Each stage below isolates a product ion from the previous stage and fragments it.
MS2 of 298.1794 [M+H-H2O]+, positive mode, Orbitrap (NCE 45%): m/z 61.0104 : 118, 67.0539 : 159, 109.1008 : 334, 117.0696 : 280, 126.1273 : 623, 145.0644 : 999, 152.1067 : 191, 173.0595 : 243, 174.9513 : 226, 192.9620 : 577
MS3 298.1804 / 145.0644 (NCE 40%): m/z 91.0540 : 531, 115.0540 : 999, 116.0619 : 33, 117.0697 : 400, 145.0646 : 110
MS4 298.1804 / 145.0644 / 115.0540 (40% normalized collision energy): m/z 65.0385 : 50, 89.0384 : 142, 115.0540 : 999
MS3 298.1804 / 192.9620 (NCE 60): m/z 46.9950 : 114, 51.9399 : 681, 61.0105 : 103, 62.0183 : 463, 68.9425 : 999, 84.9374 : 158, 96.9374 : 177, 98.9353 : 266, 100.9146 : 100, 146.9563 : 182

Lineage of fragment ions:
C19H24NO2+, minus C9H15NO gives C10H9O+, minus CH2O gives C9H7+
Provide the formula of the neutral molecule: C19H25NO3. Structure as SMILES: O=C(O)C(CC(=O)N1CC2CCCCC2C1)Cc1ccccc1. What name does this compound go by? Mitiglinide.
